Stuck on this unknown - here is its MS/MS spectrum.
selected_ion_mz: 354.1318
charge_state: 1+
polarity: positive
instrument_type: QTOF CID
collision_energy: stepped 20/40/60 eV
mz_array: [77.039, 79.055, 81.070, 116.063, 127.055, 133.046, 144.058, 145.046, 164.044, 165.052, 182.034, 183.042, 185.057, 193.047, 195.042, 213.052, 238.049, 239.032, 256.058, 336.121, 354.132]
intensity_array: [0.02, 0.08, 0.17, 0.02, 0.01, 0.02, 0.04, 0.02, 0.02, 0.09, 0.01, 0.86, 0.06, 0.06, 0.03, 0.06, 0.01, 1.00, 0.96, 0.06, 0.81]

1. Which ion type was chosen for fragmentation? [M+H]+
2. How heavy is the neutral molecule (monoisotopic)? 353.1239
3. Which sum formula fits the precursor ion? C18H19F3NO3+
4. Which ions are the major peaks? 256.058 C12H9F3NO2+; 239.032 C12H6F3O2+; 183.042 C10H6F3+; 165.052 C10H7F2+; 81.070 C6H9+
5. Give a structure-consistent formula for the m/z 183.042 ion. C10H6F3+
6. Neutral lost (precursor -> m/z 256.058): C6H10O
7. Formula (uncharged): C18H18F3NO3
8. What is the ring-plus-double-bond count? 9
9. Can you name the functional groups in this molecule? amide; alcohol; benzene ring; furan; trifluoromethyl
10. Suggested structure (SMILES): O=C(NC1CCC(O)CC1)c1ccc(-c2cccc(C(F)(F)F)c2)o1
